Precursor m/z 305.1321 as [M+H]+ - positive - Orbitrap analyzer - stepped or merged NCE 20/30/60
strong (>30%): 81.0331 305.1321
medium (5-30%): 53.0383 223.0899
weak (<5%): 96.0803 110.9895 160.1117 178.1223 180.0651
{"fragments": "223.0899 C11H15N2OS+; 110.9895 C5H3OS+; 81.0331 C5H5O+; 53.0383 C4H5+", "formula": "C16H20N2O2S", "rdbe": "8", "smiles": "O=C(NCC1CCN(Cc2ccco2)CC1)c1cccs1"}
